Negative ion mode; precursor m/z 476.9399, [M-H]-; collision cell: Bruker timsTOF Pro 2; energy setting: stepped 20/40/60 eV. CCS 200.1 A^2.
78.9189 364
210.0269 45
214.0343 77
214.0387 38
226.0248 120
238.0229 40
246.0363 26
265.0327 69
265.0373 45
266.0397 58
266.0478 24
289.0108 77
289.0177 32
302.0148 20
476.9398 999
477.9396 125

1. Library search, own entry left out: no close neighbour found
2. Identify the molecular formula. C16H11BrClF3N4OS
3. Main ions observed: 289.0108 C10H5ClF3N4O-, 238.0229 C10H3F3N3O-, 78.9189 Br-
4. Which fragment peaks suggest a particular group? 78.9189 = bromide
5. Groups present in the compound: pyridine; thiophene; trifluoromethyl; aryl chloride; aryl bromide
6. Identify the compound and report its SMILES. O=c1c(Cl)c(NCCc2ccc(Br)s2)cnn1-c1ccc(C(F)(F)F)cn1
